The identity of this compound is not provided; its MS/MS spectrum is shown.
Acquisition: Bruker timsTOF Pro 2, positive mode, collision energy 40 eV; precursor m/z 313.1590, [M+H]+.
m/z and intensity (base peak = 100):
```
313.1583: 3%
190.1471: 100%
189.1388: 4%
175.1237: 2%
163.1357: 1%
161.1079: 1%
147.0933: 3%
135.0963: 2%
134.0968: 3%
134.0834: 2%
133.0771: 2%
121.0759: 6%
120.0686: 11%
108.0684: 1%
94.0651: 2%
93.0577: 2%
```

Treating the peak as [M+H]+ leaves a neutral of 313.1590 - 1.0073 = 312.1517 Da.
35 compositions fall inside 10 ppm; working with C15H24N2O3S (+3.1 ppm; RDBE 5).
Fragment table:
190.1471 C12H18N2+, loss of C3H7O3S
189.1388 C12H17N2+, loss of C3H8O3S
121.0759 C7H9N2+, loss of C8H16O3S
120.0686 C7H8N2+, loss of C8H17O3S
Candidate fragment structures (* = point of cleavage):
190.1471 *Nc1cccc(N2CCC(C)CC2)c1
189.1388 *Nc1cccc(N2CCC(C)CC2)c1
Pretty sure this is COCCS(=O)(=O)Nc1cccc(N2CCC(C)CC2)c1 - formula checks out as C15H24N2O3S.
